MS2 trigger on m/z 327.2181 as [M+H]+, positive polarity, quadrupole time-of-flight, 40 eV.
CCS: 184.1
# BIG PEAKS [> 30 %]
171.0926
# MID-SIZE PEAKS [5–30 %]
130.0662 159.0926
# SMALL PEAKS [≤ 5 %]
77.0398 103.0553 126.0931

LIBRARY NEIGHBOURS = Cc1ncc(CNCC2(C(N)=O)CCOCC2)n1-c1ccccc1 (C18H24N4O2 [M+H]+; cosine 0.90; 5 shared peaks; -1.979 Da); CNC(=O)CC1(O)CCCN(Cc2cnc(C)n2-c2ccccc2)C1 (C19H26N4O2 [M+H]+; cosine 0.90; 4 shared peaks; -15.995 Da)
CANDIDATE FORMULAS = C19H26N4O (+0.5 ppm), C19H34S2 (+1.9 ppm), C11H30N6O3S (+2.5 ppm), C19H31FOS (+8.8 ppm); 22 CHNOPSFCl formulas within 10 ppm
FORMULA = C19H26N4O
PRECURSOR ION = C19H27N4O+
RDBE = 9
GROUPS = secondary amine, tertiary amine, benzene ring, morpholine, pyrrolidine, imidazole
NAME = ({hexahydro-1H-pyrrolo[2,1-c][1,4]oxazin-3-yl}methyl)[(2-methyl-1-phenyl-1H-imidazol-5-yl)methyl]amine
SMILES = Cc1ncc(CNCC2CN3CCCC3CO2)n1-c1ccccc1
